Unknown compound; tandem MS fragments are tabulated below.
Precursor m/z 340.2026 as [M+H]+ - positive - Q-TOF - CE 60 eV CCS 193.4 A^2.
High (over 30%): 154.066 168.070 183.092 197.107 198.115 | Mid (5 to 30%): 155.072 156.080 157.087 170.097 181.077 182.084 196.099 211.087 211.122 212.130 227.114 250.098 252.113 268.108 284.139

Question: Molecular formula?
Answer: C20H25N3O2
Question: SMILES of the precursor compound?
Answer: CN(C)c1ccc(-c2cncc(C(=O)N3CCOCC3(C)C)c2)cc1
Question: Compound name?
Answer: 4-[5-(3,3-dimethylmorpholine-4-carbonyl)pyridin-3-yl]-N,N-dimethylaniline
